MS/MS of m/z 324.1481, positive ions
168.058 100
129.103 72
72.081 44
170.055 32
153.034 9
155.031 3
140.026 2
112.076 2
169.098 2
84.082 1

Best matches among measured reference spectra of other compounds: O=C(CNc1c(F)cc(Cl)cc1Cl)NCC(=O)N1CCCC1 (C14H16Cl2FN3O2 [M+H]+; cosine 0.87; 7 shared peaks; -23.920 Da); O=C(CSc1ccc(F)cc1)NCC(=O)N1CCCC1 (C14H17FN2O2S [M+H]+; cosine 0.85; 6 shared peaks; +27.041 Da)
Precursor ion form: [M+H]+
Anyone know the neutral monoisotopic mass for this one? 323.1401
Neutral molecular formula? C16H22ClN3O2
MS2 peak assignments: 168.058 C9H11ClN+; 129.103 C6H13N2O+; 72.081 C4H10N+
Rings/DBs: 7
Detected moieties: amide; aniline nitrogen; benzene ring; pyrrolidine; aryl chloride
Canonical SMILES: CCc1ccc(NCC(=O)NCC(=O)N2CCCC2)cc1Cl
Instrument: Bruker timsTOF Pro 2
Collision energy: 40 eV
CCS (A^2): 180.3
